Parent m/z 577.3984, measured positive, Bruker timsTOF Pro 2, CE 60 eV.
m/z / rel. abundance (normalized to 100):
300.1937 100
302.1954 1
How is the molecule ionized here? [2M+Na]+
Determine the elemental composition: C17H27NO2
Precursor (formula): C34H54N2NaO4+
